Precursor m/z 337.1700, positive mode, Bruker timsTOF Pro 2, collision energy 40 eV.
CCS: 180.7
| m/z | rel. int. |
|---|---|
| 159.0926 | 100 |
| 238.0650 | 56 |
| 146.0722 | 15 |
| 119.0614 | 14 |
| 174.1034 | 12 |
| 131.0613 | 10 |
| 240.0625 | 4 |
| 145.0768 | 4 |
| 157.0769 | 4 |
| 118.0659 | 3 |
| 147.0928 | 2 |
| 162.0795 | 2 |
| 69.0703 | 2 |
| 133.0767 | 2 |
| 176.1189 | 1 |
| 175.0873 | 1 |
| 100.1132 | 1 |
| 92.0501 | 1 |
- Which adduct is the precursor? [M+H]+
- What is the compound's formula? C16H24N4O2S
- What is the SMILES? CCn1c(CNS(=O)(=O)N(C)C(C)C2CC2)nc2ccccc21
